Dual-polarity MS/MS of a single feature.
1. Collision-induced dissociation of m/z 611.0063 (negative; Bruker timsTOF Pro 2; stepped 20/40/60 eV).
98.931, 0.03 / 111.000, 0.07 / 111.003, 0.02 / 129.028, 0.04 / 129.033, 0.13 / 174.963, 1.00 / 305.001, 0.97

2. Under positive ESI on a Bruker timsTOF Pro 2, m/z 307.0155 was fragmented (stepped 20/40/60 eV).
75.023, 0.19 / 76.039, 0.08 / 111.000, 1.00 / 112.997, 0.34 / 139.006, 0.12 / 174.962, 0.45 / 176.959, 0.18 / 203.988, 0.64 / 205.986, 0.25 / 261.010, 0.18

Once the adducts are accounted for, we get 306.0068 from 611.0063 as [2M-H]-; 306.0082 from 307.0155 as [M+H]+.
1. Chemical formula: C10H11ClN2O5S
2. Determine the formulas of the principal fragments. from the [M+H]+ precursor, 261.010 C9H10ClN2O3S+; 203.988 C7H7ClNO2S+; 174.962 C6H4ClO2S+; 111.000 C6H4Cl+; 75.023 C6H3+
3. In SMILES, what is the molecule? O=C(O)CNC(=O)CNS(=O)(=O)c1ccccc1Cl
4. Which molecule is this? 2-[2-(2-chlorobenzenesulfonamido)acetamido]acetic acid
